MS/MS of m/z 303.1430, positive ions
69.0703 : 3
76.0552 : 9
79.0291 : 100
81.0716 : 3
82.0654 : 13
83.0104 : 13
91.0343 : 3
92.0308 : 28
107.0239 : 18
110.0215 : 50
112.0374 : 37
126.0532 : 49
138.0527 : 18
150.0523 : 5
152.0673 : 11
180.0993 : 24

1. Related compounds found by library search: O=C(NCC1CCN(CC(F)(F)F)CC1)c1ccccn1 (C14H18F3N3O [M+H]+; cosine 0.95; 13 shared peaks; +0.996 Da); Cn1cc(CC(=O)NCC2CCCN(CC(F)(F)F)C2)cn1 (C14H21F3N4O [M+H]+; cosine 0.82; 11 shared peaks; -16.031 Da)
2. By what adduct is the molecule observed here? [M+H]+
3. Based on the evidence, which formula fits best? C13H17F3N4O
4. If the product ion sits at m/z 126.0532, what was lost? C9H11N3O
5. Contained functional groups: amide, tertiary amine, piperidine, trifluoromethyl
6. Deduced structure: FC(F)(F)CN1CCC(CNC(=O)c2cnccn2)CC1
7. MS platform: Bruker timsTOF Pro 2
8. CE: 60 eV
9. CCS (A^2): 161.7
